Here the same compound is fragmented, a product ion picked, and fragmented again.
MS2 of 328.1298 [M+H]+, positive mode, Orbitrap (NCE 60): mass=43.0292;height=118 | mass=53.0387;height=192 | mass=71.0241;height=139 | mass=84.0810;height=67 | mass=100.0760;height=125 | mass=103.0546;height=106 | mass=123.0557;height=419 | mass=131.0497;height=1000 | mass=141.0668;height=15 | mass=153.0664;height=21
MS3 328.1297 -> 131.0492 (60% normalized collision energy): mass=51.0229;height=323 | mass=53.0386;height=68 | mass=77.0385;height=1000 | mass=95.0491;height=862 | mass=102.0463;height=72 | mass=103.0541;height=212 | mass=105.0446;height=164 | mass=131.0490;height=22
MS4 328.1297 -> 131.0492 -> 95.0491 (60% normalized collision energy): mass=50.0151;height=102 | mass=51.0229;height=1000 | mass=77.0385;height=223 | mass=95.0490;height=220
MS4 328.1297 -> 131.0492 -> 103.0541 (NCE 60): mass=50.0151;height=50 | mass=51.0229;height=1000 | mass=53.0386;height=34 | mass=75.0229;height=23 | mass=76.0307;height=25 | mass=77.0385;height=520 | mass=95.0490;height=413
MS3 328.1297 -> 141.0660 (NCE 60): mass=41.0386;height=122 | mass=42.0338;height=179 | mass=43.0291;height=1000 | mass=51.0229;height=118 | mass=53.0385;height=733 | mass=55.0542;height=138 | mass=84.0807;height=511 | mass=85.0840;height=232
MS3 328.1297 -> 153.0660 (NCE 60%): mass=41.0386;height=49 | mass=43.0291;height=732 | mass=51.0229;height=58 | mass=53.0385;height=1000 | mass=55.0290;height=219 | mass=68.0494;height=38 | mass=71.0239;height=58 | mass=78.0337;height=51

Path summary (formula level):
C17H18N3O4+ -(C8H11N3O3)-> C9H7O+ -(C3)-> C6H7O+
C17H18N3O4+ -(C8H11N3O3)-> C9H7O+ -(CO)-> C8H7+
C17H18N3O4+ -(C11H9NO2)-> C6H9N2O2+
C17H18N3O4+ -(C10H9NO2)-> C7H9N2O2+
Formula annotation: C17H17N3O4. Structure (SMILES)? O=C(Cc1coc2ccccc12)NC1(c2ncon2)CCOCC1.
